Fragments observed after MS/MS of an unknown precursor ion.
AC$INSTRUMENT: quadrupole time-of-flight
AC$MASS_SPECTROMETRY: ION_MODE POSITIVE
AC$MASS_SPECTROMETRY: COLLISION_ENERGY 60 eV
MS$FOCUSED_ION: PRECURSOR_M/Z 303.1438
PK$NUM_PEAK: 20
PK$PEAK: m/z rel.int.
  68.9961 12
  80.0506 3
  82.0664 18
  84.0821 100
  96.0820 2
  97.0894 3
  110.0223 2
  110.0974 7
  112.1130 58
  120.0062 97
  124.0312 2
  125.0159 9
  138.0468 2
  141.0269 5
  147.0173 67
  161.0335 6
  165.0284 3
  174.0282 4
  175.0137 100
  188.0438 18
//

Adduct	[M+H]+
Formula	C13H17F3N4O
Rdbe	6
Groups	amide, tertiary amine, piperidine, pyrimidine, trifluoromethyl
Smiles	CCN1CCCC(NC(=O)c2cnc(C(F)(F)F)nc2)C1
